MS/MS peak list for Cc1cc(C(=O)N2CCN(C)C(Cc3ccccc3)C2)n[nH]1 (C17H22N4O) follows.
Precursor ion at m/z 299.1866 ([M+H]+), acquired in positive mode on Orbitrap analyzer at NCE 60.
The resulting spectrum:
**above 30% of base peak** 109.039 [C5H5N2O+]; 166.097 [C8H12N3O+]
**5-30%** 58.065 [C3H8N+]; 117.069 [C9H9+]
